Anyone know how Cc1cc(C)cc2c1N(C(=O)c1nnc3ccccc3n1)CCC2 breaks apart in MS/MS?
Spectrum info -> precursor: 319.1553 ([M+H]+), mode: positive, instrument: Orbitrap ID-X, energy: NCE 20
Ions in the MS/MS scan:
strong (>30%): 161.1197 [C11H15N+] 319.1549 [C19H19N4O+]
medium (5-30%): 160.1119 [C11H14N+] 188.1068 [C12H14NO+]
weak (<5%): 290.1408 291.1504
